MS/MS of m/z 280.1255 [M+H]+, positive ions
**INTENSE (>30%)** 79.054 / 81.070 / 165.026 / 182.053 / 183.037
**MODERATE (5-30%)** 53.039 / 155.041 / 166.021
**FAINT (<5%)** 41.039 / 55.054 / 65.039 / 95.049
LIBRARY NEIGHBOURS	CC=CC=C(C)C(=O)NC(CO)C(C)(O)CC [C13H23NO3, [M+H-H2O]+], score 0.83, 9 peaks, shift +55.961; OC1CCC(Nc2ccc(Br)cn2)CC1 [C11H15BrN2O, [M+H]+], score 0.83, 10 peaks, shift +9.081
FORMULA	C14H15F2N3O
FRAGMENTS	182.053 C8H6F2N3+; 165.026 C8H3F2N2+; 81.070 C6H9+
SMILES	N(c1cnc2cc(F)c(F)cc2n1)C1CCC(O)CC1
INSTRUMENT	Orbitrap ID-X
COLLISION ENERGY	60% (normalized)
